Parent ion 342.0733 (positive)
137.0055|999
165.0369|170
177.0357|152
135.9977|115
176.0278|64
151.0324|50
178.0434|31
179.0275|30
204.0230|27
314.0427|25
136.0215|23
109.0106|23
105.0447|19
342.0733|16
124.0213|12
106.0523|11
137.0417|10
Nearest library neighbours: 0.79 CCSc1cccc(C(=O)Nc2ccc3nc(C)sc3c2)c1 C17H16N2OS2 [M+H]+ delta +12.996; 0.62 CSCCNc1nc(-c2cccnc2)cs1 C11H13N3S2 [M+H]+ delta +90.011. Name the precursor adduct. [M+H]+. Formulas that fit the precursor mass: C9H8F5N7O2 (+0.2 ppm), C17H15N3OS2 (+1.1 ppm), C15H16ClNO6 (-1.7 ppm), C9H16F4NO6P (+2.6 ppm), C14H13F6NS (-3.7 ppm); 48 CHNOPSFCl formulas within 5 ppm. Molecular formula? C17H15N3OS2. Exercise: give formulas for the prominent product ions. 178.0434 C8H8N3S+, 176.0278 C8H6N3S+, 165.0369 C9H9OS+, 137.0055 C7H5OS+, 135.9977 C7H4OS+. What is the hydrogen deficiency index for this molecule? 12. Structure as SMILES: CCSc1ccc(C(=O)Nc2nc(-c3cccnc3)cs2)cc1. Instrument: Orbitrap ID-X. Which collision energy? 60% (normalized).
